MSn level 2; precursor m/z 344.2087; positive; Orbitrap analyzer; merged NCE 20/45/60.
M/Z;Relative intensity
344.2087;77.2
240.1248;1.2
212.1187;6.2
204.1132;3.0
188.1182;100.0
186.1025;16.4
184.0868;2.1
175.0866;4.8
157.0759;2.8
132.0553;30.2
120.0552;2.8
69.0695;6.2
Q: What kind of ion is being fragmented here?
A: [M+H]+
Q: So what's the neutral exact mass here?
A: 343.2008
Q: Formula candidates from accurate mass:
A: C18H25N5O2 (+1.7 ppm), C18H33NOS2 (+3.1 ppm), C15H29ClF3N3 (+3.5 ppm), C10H29N7O4S (+3.6 ppm); 14 CHNOPSFCl formulas within 5 ppm
Q: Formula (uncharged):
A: C18H25N5O2
Q: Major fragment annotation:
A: 132.0553 C7H6N3+; 69.0695 C5H9+
Q: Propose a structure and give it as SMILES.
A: CCCCN(C)C(=O)c1nc(-c2ccnc(N3CCCCC3)c2)no1
Q: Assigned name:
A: N-BUTYL-N-METHYL-3-[2-(PIPERIDIN-1-YL)PYRIDIN-4-YL]-1,2,4-OXADIAZOLE-5-CARBOXAMIDE
